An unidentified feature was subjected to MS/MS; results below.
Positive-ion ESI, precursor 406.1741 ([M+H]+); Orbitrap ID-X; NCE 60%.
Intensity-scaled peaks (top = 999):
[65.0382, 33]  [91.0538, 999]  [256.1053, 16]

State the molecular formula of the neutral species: C21H22F3N3O2
Annotated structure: O=C(COCc1ccccc1)N1CCC2CN(c3ccc(C(F)(F)F)cn3)CC21
